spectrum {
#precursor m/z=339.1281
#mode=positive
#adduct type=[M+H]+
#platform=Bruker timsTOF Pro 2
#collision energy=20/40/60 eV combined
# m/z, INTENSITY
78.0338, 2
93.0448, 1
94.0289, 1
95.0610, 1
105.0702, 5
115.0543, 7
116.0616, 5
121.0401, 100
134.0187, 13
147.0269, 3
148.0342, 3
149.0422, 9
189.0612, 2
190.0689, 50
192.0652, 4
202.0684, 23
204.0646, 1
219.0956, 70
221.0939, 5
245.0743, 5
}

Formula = C18H18N4OS
Groups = urea, benzene ring, pyridine, thiazole
Smiles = Cc1sc(CCNC(=O)Nc2cccnc2)nc1-c1ccccc1
